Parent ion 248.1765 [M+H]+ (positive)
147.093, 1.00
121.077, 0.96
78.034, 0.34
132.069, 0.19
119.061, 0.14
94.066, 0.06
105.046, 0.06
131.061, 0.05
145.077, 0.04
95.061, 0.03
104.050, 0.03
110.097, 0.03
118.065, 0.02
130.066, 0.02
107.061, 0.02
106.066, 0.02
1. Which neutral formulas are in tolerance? C11H22FN3O2 (-1.5 ppm), C14H21N3O (+3.1 ppm), C12H26NO2P (-3.6 ppm), C13H26ClNO (-4.3 ppm), C7H18FN9 (+9.3 ppm)
2. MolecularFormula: C14H21N3O
3. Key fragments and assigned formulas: 147.093 C9H11N2+, 121.077 C7H9N2+, 78.034 C5H4N+
4. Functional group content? alcohol; tertiary amine; pyridine; piperazine
5. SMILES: OC(CN1CCN(c2ccccn2)CC1)C1CC1
6. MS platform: Bruker timsTOF Pro 2
7. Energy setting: 40 eV
8. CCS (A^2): 159.0
